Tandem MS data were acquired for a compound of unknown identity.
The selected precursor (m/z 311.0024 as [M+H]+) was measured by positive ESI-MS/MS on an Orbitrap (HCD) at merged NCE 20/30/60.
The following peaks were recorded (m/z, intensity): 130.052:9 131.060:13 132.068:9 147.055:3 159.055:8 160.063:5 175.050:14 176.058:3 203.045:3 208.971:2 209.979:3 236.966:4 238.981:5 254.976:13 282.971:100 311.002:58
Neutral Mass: 309.9953
Precursor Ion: C12H12BrN2O3+
Fragments: 282.971 C10H8BrN2O3+; 254.976 C9H8BrN2O2+; 175.050 C9H7N2O2+; 132.068 C8H8N2+; 131.060 C8H7N2+
Neutral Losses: C2H4 (ethylene) to 282.971
Formula: C12H11BrN2O3
Rdbe: 8
Groups: ester, methoxy, pyridine, aryl bromide
Smiles: CCOC(=O)c1cnc2ccc(OC)nc2c1Br
